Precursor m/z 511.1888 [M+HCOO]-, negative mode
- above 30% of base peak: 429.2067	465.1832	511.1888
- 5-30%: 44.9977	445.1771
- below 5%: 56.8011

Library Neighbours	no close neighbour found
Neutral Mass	466.1922
Formula	C25H32ClFO5
Class	Pregnane steroids
Name	Clobetasol propionate
Smiles	CCC(=O)OC1(C(=O)CCl)C(C)CC2C3CCC4=CC(=O)C=CC4(C)C3(F)C(O)CC21C
Instrument	Orbitrap ID-X
Collision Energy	NCE 15
